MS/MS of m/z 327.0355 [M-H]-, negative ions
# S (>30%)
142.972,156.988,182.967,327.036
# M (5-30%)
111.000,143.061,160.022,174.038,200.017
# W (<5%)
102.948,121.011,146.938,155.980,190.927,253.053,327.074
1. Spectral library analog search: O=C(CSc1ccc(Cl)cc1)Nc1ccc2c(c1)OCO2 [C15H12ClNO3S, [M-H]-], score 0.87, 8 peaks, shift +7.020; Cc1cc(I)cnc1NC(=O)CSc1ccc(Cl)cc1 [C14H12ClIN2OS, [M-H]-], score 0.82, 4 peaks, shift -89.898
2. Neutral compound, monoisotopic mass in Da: 328.0437
3. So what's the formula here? C17H13ClN2OS
4. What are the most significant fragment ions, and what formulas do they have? 200.017 C11H6NOS-, 182.967 C8H4ClOS-, 156.988 C7H6ClS-, 143.061 C9H7N2-, 142.972 C6H4ClS-
5. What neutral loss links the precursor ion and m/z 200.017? C6H6ClN
6. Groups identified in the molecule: amide; thioether; benzene ring; pyridine; aryl chloride
7. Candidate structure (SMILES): O=C(CSc1ccc(Cl)cc1)Nc1cccc2ncccc12
8. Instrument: Orbitrap ID-X
9. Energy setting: stepped or merged NCE 20/30/60
